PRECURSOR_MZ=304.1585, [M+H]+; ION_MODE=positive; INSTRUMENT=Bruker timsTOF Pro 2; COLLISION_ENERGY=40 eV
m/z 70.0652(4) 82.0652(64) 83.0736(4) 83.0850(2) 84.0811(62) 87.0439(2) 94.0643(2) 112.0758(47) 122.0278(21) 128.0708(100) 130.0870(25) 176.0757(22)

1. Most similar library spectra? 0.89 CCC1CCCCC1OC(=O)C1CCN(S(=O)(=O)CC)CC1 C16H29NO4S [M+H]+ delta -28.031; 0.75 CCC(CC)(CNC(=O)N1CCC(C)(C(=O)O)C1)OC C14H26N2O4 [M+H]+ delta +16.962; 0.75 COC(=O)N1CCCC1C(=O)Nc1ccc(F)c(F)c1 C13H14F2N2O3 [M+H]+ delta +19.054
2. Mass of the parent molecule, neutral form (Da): 303.1504
3. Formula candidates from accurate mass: C13H23FN3O2P (+0.1 ppm), C14H25NO4S (+2.6 ppm), C7H20ClF2N9 (+4.6 ppm), C12H22FN5OS (-5.6 ppm); 20 CHNOPSFCl formulas within 10 ppm
4. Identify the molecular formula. C14H25NO4S
5. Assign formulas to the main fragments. 130.0870 C6H12NO2+, 128.0708 C6H10NO2+, 112.0758 C6H10NO+, 84.0811 C5H10N+, 82.0652 C5H8N+
6. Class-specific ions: 84.0811 = tetrahydropyridinium (piperidine type)
7. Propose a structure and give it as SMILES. CCS(=O)(=O)N1CCC(C(=O)OC2CCCCC2)CC1
8. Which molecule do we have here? cyclohexyl 1-(ethanesulfonyl)piperidine-4-carboxylate
